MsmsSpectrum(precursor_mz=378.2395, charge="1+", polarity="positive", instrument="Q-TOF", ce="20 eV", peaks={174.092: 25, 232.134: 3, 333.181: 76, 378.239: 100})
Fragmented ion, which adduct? [M+H]+. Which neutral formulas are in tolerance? C17H32FN3O5 (-1.0 ppm), C13H28F5N7 (-1.1 ppm), C20H31N3O4 (+2.0 ppm), C19H36ClNO4 (-2.8 ppm), C20H31F4NO (-5.2 ppm); 32 CHNOPSFCl formulas within 10 ppm. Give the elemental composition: C20H31N3O4. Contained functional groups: carboxylic acid, amide, tertiary amine, benzene ring, morpholine. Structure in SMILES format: CC1CN(Cc2ccc(C(=O)N(CCN(C)C)CC(=O)O)cc2)CC(C)O1. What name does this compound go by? 2-{N-[2-(dimethylamino)ethyl]-1-{4-[(2,6-dimethylmorpholin-4-yl)methyl]phenyl}formamido}acetic acid.
